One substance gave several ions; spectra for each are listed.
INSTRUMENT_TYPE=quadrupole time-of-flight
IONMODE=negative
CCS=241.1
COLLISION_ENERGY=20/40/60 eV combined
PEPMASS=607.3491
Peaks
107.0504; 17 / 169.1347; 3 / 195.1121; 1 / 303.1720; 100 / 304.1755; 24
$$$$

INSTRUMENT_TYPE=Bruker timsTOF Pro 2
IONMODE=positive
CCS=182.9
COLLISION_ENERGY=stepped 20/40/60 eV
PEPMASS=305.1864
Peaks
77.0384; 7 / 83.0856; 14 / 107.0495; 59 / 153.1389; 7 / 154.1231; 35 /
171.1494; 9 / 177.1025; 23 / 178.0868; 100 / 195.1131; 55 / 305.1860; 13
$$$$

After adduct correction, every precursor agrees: 304.1782 from 607.3491 as [2M-H]-; 304.1791 from 305.1864 as [M+H]+.
{"formula": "C17H24N2O3", "fragments": "from the [M+H]+ precursor, 195.1131 C10H15N2O2+; 178.0868 C10H12NO2+; 177.1025 C10H13N2O+; 154.1231 C9H16NO+; 107.0495 C7H7O+", "smiles": "O=C(Cc1cccc(O)c1)NCCNC(=O)CC1CCCC1"}
